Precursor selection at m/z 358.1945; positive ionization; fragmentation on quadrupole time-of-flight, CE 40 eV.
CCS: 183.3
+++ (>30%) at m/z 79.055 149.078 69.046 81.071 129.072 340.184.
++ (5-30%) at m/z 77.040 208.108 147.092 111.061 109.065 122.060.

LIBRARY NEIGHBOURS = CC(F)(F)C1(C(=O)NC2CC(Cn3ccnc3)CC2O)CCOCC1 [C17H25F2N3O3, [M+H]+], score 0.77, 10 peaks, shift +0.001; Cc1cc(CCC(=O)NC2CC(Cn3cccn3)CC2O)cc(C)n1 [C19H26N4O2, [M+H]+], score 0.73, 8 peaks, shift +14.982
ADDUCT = [M+H]+
CANDIDATE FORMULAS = C12H23N9O4 (-0.2 ppm), C12H31N5O3S2 (+1.1 ppm), C17H25F2N3O3 (+2.3 ppm), C19H32ClNOS (-5.9 ppm), C12H23F4N7O (-7.8 ppm); 46 CHNOPSFCl formulas within 10 ppm
FORMULA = C17H25F2N3O3
GROUPS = amide; alcohol; pyrazole
SMILES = CC(F)(F)C1(C(=O)NC2CC(Cn3cccn3)CC2O)CCOCC1
